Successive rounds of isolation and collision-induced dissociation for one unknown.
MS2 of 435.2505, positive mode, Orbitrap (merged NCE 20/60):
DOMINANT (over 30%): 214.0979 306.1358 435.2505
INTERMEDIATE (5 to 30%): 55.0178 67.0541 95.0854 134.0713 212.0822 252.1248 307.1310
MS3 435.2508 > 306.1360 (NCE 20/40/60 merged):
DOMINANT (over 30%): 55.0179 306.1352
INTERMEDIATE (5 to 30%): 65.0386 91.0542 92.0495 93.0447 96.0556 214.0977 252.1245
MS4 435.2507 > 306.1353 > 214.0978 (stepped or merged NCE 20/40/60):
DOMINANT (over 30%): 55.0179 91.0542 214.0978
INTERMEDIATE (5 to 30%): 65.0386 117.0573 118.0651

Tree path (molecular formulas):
C24H31N6O2+ -(C7H15NO)-> C17H16N5O+ -(C5H4N2)-> C12H12N3O+
1. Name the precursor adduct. [M+H]+
2. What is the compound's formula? C24H30N6O2
3. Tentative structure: C1CCC(CCO)N(c2cc(Nc3cccc(NC(=O)C=C)c3)n3ncc(CC)c3n2)C1
4. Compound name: CDK12-IN-E9
